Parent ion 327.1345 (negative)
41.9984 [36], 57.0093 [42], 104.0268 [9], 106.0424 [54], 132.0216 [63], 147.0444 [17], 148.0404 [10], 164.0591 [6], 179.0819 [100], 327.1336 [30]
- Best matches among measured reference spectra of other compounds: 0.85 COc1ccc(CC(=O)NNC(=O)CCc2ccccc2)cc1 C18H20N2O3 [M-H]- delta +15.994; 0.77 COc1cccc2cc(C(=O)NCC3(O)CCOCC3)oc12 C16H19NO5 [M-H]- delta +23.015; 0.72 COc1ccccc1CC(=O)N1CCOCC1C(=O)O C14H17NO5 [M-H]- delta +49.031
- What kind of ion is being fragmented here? [M-H]-
- So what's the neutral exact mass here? 328.1423
- Which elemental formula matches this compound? C18H20N2O4
- SMILES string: COc1ccc(CC(=O)NNC(=O)Cc2ccc(OC)cc2)cc1
- Name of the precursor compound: 2-(4-methoxyphenyl)-N'-[(4-methoxyphenyl)acetyl]acetohydrazide
- Instrument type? Orbitrap ID-X, MSn scans merged into one pseudo-MS2
- Which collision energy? stepped or merged NCE 20/30/40/60
